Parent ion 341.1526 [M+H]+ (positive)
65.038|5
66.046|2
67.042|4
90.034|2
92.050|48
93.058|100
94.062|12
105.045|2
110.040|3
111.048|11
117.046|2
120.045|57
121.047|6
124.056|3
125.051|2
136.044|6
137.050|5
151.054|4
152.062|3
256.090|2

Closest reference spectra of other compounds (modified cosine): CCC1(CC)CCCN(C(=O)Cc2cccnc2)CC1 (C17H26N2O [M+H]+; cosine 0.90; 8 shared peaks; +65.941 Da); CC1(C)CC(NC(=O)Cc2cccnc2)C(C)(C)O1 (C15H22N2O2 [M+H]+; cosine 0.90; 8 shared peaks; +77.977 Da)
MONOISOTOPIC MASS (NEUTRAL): 340.1448
Suggest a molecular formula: C17H17FN6O
Which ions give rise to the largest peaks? 120.045 C7H6NO+; 111.048 C6H6FN+; 110.040 C6H5FN+; 92.050 C6H6N+
SMILES: c1cc(NC(=O)Cc2cccnc2)cc(F)c1-c1nnnn1C(C)C
Exam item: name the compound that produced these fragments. N-{3-fluoro-4-[1-(propan-2-yl)-1H-1,2,3,4-tetrazol-5-yl]phenyl}-2-(pyridin-3-yl)acetamide
MS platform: Bruker timsTOF Pro 2
Energy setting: 60 eV
CCS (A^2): 173.5
